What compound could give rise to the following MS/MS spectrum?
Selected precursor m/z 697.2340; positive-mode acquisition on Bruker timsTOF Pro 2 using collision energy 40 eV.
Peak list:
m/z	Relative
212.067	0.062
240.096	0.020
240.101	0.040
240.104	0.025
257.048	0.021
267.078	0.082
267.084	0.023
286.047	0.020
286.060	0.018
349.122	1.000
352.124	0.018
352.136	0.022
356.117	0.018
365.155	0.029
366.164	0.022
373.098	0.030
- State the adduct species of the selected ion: [2M+H]+
- Write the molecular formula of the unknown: C17H20N2O4S
- 2D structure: C1CCc2ccc(S(=O)(=O)N(C)C)cc2N1C(=O)c1occc1C
- Molecule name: N,N-dimethyl-1-(3-methylfuran-2-carbonyl)-1,2,3,4-tetrahydroquinoline-7-sulfonamide
